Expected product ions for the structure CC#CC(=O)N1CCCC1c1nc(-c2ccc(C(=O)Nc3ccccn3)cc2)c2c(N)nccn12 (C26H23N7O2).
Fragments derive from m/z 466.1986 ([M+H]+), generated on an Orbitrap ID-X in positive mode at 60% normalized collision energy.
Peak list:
Intense (above 30% of base peak) | 70.0648 [C4H8N+], 277.1321
Moderate (5-30%) | 67.0175 [C4H3O+], 96.0440 [C5H6NO+], 136.0753 [C8H10NO+], 182.0710, 246.0898, 260.1052, 261.1130 [C16H13N4+], 287.1286
Faint (below 5%) | 259.0974 [C16H11N4+], 309.1217
